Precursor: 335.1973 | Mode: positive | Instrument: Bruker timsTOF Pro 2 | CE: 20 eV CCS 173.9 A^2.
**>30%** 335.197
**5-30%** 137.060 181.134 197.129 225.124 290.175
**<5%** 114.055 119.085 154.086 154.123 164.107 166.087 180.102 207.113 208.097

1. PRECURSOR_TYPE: [M+H]+
2. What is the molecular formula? C18H26N2O4
3. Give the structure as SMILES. c1coc(C(=O)N2CCC(C3CCC(C(N)=O)O3)CC2)c1C(C)C
